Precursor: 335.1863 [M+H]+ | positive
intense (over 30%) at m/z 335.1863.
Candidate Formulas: C10H20F2N10O (+0.2 ppm), C20H30S2 (+0.4 ppm), C12H23F5N4O (-0.5 ppm), C20H22N4O (-1.0 ppm); 16 CHNOPSFCl formulas within 5 ppm
Formula: C20H22N4O
Instrument: Orbitrap ID-X
Collision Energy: NCE 20%
